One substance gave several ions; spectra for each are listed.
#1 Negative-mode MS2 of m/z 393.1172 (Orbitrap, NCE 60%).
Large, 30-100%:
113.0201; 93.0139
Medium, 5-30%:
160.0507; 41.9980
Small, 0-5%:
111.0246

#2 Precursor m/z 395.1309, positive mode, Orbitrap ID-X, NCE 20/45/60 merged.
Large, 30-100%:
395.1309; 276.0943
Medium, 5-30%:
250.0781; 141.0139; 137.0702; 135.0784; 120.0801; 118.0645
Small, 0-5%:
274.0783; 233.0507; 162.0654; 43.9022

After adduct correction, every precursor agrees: 394.1245 from 393.1172 as [M-H]-, 394.1236 from 395.1309 as [M+H]+.
1. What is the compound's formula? C21H16F2N4O2
2. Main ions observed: from the [M-H]- precursor, 93.0139 C6H2F-; 41.9980 CNO-
3. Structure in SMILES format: O=C(Nc1ccc(N2CCN(c3ccccc3)C2=O)nc1)c1cc(F)cc(F)c1
4. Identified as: 3,5-DIFLUORO-N-[6-(2-OXO-3-PHENYLIMIDAZOLIDIN-1-YL)PYRIDIN-3-YL]BENZAMIDE
